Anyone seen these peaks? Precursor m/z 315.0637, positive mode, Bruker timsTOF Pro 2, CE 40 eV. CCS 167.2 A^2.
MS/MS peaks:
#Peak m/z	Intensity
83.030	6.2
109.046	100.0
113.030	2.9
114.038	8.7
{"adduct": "[M+H]+", "formula": "C13H15FN2O2S2", "smiles": "Cc1cnc(CCNS(=O)(=O)Cc2cccc(F)c2)s1"}
